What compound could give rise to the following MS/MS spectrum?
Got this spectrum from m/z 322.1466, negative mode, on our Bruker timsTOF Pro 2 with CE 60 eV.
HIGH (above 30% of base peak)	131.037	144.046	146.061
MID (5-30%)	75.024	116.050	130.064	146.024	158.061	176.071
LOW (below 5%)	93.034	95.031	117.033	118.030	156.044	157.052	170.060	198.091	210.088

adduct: [M-H]-
formula: C17H22FNO4
rdbe: 7
groups: carboxylic acid; amide; methoxy; benzene ring; piperidine; aryl fluoride
smiles: COC(C)(C(=O)N1CCC(CC(=O)O)CC1)c1ccccc1F
